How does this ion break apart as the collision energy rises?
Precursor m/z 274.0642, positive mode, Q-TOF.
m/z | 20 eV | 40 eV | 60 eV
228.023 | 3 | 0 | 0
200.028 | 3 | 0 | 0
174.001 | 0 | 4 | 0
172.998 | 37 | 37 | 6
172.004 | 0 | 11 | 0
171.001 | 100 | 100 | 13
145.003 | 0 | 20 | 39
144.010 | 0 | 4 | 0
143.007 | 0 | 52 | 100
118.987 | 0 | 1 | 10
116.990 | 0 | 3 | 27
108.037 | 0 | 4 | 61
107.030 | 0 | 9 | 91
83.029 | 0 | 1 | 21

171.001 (C8H5ClFO+) rules the low-energy spectrum, and 143.007 (C7H5ClF+) rules the high-energy one.
Adduct: [M+H]+
Fragments: 171.001 C8H5ClFO+, 143.007 C7H5ClF+, 108.037 C7H5F+, 107.030 C7H4F+
Formula: C12H13ClFNO3
Smiles: CCOC(=O)CNC(=O)c1cc(C)c(F)cc1Cl
Name: ethyl 2-[(2-chloro-4-fluoro-5-methylphenyl)formamido]acetate
